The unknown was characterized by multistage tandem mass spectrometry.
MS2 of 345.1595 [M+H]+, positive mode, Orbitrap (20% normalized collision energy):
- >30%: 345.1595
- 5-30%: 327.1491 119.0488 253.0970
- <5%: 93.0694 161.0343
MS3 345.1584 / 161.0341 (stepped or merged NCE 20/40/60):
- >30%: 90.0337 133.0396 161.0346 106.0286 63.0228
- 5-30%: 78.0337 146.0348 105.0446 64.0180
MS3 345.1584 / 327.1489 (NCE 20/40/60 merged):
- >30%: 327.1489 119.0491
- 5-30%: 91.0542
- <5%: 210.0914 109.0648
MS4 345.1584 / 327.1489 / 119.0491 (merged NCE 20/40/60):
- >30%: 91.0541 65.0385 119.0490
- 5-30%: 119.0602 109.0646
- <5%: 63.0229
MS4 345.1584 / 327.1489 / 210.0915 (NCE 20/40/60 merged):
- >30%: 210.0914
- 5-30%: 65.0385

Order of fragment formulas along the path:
C22H21N2O2+, minus C14H16 gives C8H5N2O2+
C22H21N2O2+, minus H2O gives C22H19N2O+, minus C14H12N2 gives C8H7O+
C22H21N2O2+, minus H2O gives C22H19N2O+, minus C8H7N gives C14H12NO+
Identify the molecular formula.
C22H20N2O2
Structure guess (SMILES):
Cc1ccc(C(=O)Nc2cccc(NC(=O)c3ccc(C)cc3)c2)cc1
